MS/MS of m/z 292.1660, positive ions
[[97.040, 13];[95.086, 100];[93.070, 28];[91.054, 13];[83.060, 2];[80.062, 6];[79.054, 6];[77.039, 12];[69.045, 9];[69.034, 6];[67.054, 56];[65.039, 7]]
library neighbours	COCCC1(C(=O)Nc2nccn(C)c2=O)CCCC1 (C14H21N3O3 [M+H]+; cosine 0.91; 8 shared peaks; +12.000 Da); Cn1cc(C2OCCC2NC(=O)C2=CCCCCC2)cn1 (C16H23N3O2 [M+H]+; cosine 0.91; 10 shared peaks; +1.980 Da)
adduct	[M+H]+
candidate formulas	C8H21N9OS (-0.9 ppm), C15H21N3O3 (+1.5 ppm), C12H22FN3O4 (-2.4 ppm), C10H22ClN7O (+4.4 ppm), C8H18FN9O2 (+6.8 ppm); 14 CHNOPSFCl formulas within 10 ppm
formula	C15H21N3O3
precursor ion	C15H22N3O3+
fragments	97.040 C4H5N2O+; 95.086 C7H11+; 93.070 C7H9+; 91.054 C7H7+; 77.039 C6H5+; 69.045 C3H5N2+; 67.054 C5H7+; 65.039 C5H5+
rdbe	7
smiles	Cc1noc(COC2CN(C(=O)C3CC=CCC3C)C2)n1
instrument	Bruker timsTOF Pro 2
collision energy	60 eV
ccs	166.1
